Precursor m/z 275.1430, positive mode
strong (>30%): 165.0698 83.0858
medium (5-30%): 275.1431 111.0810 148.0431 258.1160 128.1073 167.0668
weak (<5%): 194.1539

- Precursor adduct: [M+H]+
- Candidate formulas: C12H19F5O (+0.4 ppm), C12H22N2O3S (+2.2 ppm), C9H21ClF2N4O (-5.4 ppm), C10H19FN6S (-6.8 ppm); 17 CHNOPSFCl formulas within 10 ppm
- Formula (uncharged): C12H22N2O3S
- 2D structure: NS(=O)(=O)CC1CCCN1C(=O)C1CCCCC1
- Instrument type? Bruker timsTOF Pro 2
- CE: 20 eV
- Collision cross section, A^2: 160.0
